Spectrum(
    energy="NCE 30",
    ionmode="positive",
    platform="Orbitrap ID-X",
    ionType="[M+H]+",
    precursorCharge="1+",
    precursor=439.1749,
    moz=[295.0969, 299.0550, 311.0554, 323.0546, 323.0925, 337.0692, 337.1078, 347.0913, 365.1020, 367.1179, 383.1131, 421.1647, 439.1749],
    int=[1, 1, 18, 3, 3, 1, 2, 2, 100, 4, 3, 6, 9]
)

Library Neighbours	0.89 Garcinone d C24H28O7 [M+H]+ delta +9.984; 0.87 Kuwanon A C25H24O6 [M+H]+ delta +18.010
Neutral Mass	438.1679
Formula	C25H26O7
Precursor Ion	C25H27O7+
Class	Flavones
Smiles	C=C(C)C(O)Cc1c(O)cc(O)c2c(=O)c(CC=C(C)C)c(-c3ccc(O)cc3O)oc12
